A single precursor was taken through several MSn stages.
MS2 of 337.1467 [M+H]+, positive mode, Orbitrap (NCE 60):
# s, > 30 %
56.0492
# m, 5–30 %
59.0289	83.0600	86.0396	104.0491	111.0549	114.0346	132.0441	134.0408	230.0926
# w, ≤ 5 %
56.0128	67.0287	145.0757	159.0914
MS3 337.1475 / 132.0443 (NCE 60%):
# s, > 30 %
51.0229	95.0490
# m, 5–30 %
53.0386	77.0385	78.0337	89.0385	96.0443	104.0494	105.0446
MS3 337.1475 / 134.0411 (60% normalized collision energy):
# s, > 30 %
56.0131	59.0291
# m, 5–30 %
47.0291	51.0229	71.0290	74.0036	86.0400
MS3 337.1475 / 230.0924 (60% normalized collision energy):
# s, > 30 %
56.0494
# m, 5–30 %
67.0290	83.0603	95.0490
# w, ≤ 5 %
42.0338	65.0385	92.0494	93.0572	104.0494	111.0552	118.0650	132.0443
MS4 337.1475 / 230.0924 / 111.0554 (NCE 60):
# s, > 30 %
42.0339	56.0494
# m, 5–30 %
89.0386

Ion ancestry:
C16H19F2N4O2+, minus C11H13N3O gives C5H6F2NO+
C16H19F2N4O2+, minus C4H7F2N gives C12H12N3O2+, minus C7H5NO gives C5H7N2O+
Elemental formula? C16H18F2N4O2. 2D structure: Cc1c(NC(=O)N2CCC(F)(F)C2)c(=O)n(-c2ccccc2)n1C.
